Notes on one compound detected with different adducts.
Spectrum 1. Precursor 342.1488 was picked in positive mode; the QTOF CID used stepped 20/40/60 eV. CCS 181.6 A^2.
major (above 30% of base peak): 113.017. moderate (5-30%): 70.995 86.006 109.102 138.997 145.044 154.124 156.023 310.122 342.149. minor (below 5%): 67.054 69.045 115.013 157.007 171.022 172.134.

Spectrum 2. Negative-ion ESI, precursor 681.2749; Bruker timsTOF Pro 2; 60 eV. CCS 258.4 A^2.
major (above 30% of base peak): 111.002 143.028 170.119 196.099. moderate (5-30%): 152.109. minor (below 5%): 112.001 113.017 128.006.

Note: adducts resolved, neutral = 341.1415 from 342.1488 as [M+H]+; 341.1411 from 681.2749 as [2M-H]-.
- What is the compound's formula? C15H23N3O4S
- Assigned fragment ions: from the [2M-H]- precursor, 196.099 C10H14NO3-; 170.119 C9H16NO2-; 152.109 C9H14NO-; 143.028 C5H7N2OS-; 111.002 C4H3N2S-
- Propose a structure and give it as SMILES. N(C(=O)NC(C)C1CC(C(=O)O)C1(C)C)c1nc(COC)cs1
